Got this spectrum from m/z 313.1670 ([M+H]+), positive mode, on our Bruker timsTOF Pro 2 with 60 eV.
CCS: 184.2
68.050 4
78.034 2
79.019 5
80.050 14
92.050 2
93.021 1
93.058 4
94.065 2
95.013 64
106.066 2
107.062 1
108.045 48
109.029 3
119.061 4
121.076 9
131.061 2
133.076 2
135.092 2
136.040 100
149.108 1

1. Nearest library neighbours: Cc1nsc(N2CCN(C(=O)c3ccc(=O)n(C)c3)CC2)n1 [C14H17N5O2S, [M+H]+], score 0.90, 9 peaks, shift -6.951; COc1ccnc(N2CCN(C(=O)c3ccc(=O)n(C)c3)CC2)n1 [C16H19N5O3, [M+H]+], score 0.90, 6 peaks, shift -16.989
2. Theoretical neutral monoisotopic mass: 312.1586
3. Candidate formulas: C14H29FO2S2 (+1.4 ppm), C17H20N4O2 (+3.5 ppm), C10H25FN6S2 (+10.0 ppm); 31 CHNOPSFCl formulas within 10 ppm
4. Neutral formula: C17H20N4O2
5. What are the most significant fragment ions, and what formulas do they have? 136.040 C7H6NO2+, 121.076 C7H9N2+, 119.061 C7H7N2+, 108.045 C6H6NO+, 93.058 C6H7N+, 80.050 C5H6N+, 79.019 C5H3O+, 68.050 C4H6N+
6. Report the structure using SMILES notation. n1ccc(C)c(N2CCN(C(=O)c3ccc(=O)n(C)c3)CC2)c1
7. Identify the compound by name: 1-methyl-5-[4-(4-methylpyridin-3-yl)piperazine-1-carbonyl]-1,2-dihydropyridin-2-one
